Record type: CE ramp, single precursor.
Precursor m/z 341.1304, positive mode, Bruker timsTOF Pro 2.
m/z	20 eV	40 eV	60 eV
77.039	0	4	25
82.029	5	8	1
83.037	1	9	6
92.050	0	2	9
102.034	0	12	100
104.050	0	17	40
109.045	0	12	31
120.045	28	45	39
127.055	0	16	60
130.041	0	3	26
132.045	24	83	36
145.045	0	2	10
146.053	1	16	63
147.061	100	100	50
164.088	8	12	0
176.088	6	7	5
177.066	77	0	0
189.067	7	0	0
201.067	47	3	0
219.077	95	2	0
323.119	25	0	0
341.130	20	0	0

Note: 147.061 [C10H8F+] is the top peak at low CE, replaced by 102.034 [C7H4N+] once the energy is high.
Question: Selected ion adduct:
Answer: [M+H]+
Question: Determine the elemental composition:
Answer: C19H17FN2O3
Question: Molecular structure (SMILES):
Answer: N#Cc1ccccc1OCC(=O)N1CC(O)CC1c1cccc(F)c1
